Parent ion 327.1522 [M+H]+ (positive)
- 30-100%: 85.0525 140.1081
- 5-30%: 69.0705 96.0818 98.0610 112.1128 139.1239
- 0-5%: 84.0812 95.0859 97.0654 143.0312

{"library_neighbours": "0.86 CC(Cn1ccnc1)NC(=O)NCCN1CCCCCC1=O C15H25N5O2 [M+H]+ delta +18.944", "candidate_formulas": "C16H20F2N2O3 (+2.2 ppm), C14H22F4N2S (+2.9 ppm), C9H23N6O5P (-5.6 ppm), C18H27ClOS (-6.7 ppm); 42 CHNOPSFCl formulas within 10 ppm", "formula": "C16H20F2N2O3", "smiles": "O=C(COc1cc(F)ccc1F)NCCN1CCCCCC1=O", "instrument": "Bruker timsTOF Pro 2", "collision_energy": "60 eV", "ccs": "177.0"}
